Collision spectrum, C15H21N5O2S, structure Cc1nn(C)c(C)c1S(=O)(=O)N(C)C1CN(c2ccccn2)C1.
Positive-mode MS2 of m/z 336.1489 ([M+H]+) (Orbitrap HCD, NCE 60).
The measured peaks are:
Big peaks at m/z 107.060 [C6H7N2+], 119.060 [C7H7N2+], 96.044, 133.076 [C8H9N2+].
Mid-size peaks at m/z 57.057 [C3H7N+], 56.049 [C3H6N+], 173.038 [C6H9N2O2S+], 120.068 [C7H8N2+], 78.034 [C5H4N+], 105.044 [C6H5N2+], 70.065 [C4H8N+].
Small peaks at m/z 162.103 [C9H12N3+], 123.092 [C7H11N2+], 123.055, 109.076 [C6H9N2+].
